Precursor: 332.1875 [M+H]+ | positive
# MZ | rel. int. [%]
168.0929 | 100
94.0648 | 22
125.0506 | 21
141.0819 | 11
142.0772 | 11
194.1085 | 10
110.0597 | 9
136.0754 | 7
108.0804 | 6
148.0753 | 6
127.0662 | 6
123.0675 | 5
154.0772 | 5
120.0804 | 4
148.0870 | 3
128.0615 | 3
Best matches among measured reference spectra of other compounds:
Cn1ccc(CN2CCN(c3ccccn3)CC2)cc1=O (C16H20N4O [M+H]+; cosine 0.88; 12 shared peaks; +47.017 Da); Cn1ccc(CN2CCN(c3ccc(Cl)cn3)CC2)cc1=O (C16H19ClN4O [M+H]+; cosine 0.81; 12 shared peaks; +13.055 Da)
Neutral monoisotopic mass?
331.1808
Candidate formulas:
C17H22FN5O (-1.9 ppm), C9H24ClF2N9 (-2.7 ppm), C16H29NO4S (-4.5 ppm); 13 CHNOPSFCl formulas within 5 ppm
State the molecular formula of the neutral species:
C17H22FN5O
Top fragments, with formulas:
194.1085 C10H13FN3+; 168.0929 C8H11FN3+; 142.0772 C6H9FN3+; 125.0506 C6H6FN2+; 94.0648 C6H8N+
Inferred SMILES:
Cc1nc(C)c(F)c(N2CCN(Cc3ccn(C)c(=O)c3)CC2)n1
Instrument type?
Orbitrap ID-X
Which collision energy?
NCE 60%
